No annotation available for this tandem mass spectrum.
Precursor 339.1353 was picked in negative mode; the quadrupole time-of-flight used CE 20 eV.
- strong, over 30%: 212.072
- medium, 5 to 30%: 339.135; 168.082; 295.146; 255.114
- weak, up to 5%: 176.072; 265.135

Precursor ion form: [M-H]-
What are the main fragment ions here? 295.146 C18H19N2O2-; 212.072 C13H10NO2-; 168.082 C12H10N-
Can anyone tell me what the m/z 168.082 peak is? C12H10N-
So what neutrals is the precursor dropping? CO2 (carbon dioxide) to 295.146
Empirical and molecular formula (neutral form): C19H20N2O4
Note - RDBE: 11
Identify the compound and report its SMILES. O=C(O)CC1CN(C(=O)c2ccccc2Nc2ccccc2)CCO1
